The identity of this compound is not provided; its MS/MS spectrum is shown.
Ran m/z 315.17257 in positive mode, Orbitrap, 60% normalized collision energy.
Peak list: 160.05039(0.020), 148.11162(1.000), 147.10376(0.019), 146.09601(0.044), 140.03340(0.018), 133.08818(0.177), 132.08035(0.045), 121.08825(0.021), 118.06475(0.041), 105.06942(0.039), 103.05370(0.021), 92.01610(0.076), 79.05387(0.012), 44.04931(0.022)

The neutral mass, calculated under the [M+H]+ assumption, is 315.17257 - 1.0073 = 314.1653 Da.
formula_candidates=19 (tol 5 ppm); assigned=C15H26N2O3S; error=-3.6 ppm; rdbe=4
Key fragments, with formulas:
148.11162 C10H14N+, loss of C5H13NO3S
146.09601 C10H12N+, loss of C5H15NO3S
133.08818 C9H11N+, loss of C6H16NO3S
132.08035 C9H10N+, loss of C6H17NO3S
118.06475 C8H8N+, loss of C7H19NO3S
105.06942 C8H9+, loss of C7H18N2O3S
92.01610 C2H6NOS+, loss of C13H21NO2
Fragment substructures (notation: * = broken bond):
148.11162 *CCNC(C)c1ccc(*)cc1
146.09601 *CCNC(C)c1ccc(*)cc1
133.08818 *CNC(C)c1ccc(*)cc1
132.08035 *CNC(C)c1ccc(*)cc1
Pretty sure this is CC(NCCC(C)(C)O)c1ccc(S(=O)(=O)N(C)C)cc1 - formula checks out as C15H26N2O3S.
